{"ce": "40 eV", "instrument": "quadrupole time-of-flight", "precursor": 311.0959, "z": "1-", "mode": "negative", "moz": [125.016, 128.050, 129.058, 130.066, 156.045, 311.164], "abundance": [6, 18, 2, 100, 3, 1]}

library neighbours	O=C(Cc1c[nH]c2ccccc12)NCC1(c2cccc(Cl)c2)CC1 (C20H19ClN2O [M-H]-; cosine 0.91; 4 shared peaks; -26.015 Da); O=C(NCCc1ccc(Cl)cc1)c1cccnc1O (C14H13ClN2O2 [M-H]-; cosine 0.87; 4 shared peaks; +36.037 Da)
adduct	[M-H-H2O]-
formula	C18H19ClN2O2
fragments	156.045 C10H6NO-, 130.066 C9H8N-, 128.050 C9H6N-, 125.016 C7H6Cl-
groups	alcohol; urea; benzene ring; aryl chloride
name	1-[(4-chloro-3-methylphenyl)methyl]-3-(2-hydroxy-2,3-dihydro-1H-inden-1-yl)urea
smiles	Cc1cc(CNC(=O)NC2c3ccccc3CC2O)ccc1Cl
